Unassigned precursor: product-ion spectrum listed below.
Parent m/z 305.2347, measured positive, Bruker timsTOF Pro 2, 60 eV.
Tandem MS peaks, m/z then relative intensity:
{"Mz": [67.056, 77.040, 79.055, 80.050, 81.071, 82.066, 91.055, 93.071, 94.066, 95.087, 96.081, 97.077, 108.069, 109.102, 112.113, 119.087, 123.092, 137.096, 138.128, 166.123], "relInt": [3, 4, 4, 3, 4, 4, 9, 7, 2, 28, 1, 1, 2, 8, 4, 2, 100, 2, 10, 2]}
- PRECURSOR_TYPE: [M+H]+
- Seeing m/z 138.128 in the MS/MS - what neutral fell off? C8H13N3O
- Give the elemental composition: C17H28N4O
- What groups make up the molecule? amide; secondary amine; pyrrolidine; pyrazole
- Structure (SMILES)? Cc1cc(CCNC(=O)C2CNCC23CCCCC3)nn1C
